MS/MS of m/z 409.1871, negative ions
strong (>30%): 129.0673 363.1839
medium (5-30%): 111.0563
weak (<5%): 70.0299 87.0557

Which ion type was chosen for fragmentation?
[M+HCOO]-
Calculate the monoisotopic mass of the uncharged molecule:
364.1911
Candidate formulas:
C12H26FN8O2P (-3.1 ppm), C14H29N4O5P (+3.7 ppm), C15H30Cl2N6 (-5.5 ppm), C18H25FN4O3 (-6.0 ppm); 49 CHNOPSFCl formulas within 10 ppm
MolecularFormula:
C18H25FN4O3
Formula, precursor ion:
C19H26FN4O5-
Annotate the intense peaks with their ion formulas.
363.1839 C18H24FN4O3-, 129.0673 C5H9N2O2-, 111.0563 C5H7N2O-, 70.0299 C3H4NO-
Canonical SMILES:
CC(=O)NCCC(=O)NCCC(=O)N1CCN(c2ccc(F)cc2)CC1
So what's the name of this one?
3-acetamido-N-{3-[4-(4-fluorophenyl)piperazin-1-yl]-3-oxopropyl}propanamide
Instrument:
Bruker timsTOF Pro 2
Energy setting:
20/40/60 eV combined
Collision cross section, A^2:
198.2
